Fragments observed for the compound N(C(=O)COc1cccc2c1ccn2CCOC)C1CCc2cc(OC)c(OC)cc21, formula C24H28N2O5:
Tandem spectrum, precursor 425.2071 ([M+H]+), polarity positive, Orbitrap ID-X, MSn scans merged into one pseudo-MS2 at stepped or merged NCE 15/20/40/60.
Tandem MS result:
#M/Z|I|Ion
91.0541|0.14|C7H7+
103.0541|0.25|C8H7+
115.0541|0.10|C9H7+
117.0698|0.07|C9H9+
121.0647|0.10|C8H9O+
131.0490|0.25|C9H7O+
146.0725|0.43|C10H10O+
177.0910|1.00|C11H13O2+
